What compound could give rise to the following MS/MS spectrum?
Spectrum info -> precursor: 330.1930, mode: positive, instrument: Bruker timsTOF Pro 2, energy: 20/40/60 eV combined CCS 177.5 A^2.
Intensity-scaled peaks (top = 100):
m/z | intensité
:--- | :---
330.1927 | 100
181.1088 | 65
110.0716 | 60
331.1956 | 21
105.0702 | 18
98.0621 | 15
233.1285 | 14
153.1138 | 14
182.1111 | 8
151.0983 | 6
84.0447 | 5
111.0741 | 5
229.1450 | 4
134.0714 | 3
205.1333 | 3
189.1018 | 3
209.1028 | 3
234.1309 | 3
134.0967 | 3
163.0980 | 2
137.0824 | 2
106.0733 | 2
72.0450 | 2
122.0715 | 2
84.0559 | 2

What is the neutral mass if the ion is [M+H]+? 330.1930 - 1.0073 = 329.1857 Da.
A 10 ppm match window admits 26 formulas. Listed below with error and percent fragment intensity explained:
C17H23N5O2 +1.7 ppm, 80%
C14H24FN5O3 -1.8 ppm, 76%
C12H24ClN9 +4.3 ppm, 74%
The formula C17H23N5O2 best accounts for the observed fragments, at +1.7 ppm and RDBE 9.
Top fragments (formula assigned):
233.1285 C13H17N2O2+, loss of C4H7N3
181.1088 C8H13N4O+, loss of C9H11NO
153.1138 C7H13N4+, loss of C10H11NO2
151.0983 C7H11N4+, loss of C10H13NO2
134.0714 C7H8N3+, loss of C10H16N2O2
110.0716 C5H8N3+, loss of C12H16N2O2
105.0702 C8H9+, loss of C9H15N5O2
98.0621 C5H8NO+, loss of C12H16N4O
84.0447 C4H6NO+, loss of C13H18N4O
The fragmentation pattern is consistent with Cc1n[nH]c(C2CN(CC(=O)NCCc3ccccc3)CCO2)n1, formula C17H23N5O2.
